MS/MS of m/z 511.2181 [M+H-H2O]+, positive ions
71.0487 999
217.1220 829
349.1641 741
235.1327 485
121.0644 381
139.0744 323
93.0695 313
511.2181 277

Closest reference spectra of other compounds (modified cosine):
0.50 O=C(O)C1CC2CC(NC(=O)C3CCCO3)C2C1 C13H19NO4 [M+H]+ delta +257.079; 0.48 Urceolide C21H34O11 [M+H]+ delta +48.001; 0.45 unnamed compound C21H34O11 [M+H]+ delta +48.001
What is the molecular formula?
C25H36O12
What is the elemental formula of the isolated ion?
C25H35O11+
Label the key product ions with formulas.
349.1641 C19H25O6+; 235.1327 C14H19O3+; 217.1220 C14H17O2+; 121.0644 C8H9O+; 71.0487 C4H7O+
Q: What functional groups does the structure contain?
alcohol, glycoside, alkyne
Identify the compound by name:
Coreoside b
SMILES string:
OCC=CC#CC#CC=CCCC(CCO)OC1OC(CO)C(O)C(O)C1OC1OCC(O)C(O)C1O
Instrument:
Orbitrap ID-X
Which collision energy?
NCE 15%
